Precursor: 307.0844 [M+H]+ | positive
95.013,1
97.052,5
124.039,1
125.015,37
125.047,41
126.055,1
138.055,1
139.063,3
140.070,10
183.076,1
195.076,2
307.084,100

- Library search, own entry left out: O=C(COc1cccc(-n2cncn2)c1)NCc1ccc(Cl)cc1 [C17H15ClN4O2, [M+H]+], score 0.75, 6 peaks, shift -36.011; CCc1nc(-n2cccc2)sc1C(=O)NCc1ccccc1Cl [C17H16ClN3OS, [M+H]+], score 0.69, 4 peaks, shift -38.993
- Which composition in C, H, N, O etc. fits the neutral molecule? C15H15ClN2O3
- Calculated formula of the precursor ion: C15H16ClN2O3+
- Annotated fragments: 140.070 C7H10NO2+, 125.015 C7H6Cl+, 97.052 C5H7NO+
- Total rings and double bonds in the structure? 9
- Enter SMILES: COc1cn(C)c(C(=O)NCc2ccc(Cl)cc2)cc1=O
- MS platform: Orbitrap ID-X
- Energy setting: NCE 15/20/60 merged
